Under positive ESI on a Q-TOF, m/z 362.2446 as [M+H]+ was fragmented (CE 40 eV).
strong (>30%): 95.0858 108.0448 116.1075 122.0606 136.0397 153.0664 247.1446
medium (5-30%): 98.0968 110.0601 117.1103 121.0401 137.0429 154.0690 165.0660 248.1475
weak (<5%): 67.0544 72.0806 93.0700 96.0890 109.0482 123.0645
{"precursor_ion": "C20H32N3O3+", "formula": "C20H31N3O3", "groups": "amide; tertiary amine; pyridine; morpholine", "name": "N-{[1-(2,2-dimethylmorpholin-4-yl)cyclohexyl]methyl}-1-methyl-6-oxo-1,6-dihydropyridine-2-carboxamide", "smiles": "Cn1c(C(=O)NCC2(N3CCOC(C)(C)C3)CCCCC2)cccc1=O"}
